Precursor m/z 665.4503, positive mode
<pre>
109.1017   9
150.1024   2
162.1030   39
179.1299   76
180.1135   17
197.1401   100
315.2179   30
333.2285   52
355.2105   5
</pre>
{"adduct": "[2M+H]+", "neutral_mass": "332.2212", "formula": "C18H28N4O2", "name": "N-{[(1R,2R,4S)-2-hydroxy-4-(4-methyl-4H-1,2,4-triazol-3-yl)cyclopentyl]methyl}spiro[2.5]octane-6-carboxamide", "smiles": "Cn1cnnc1C1CC(O)C(CNC(=O)C2CCC3(CC2)CC3)C1", "instrument": "Bruker timsTOF Pro 2", "collision_energy": "60 eV", "ccs": "263.3"}
